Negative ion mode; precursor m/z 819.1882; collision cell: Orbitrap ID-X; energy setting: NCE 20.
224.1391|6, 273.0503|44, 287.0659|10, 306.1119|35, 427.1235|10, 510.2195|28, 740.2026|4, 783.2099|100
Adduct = [M+Cl]-
Neutral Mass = 784.2194
Formula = C38H37ClN8O7S
Groups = amide; imide; benzene ring; thiophene; aryl chloride
Smiles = Cc1sc2c(c1C)C(c1ccc(Cl)cc1)=NC(CC(=O)NCCCCNC(=O)COc1cccc3c1C(=O)N(C1CCC(=O)NC1=O)C3=O)c1nnc(C)n1-2
Name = dBET1
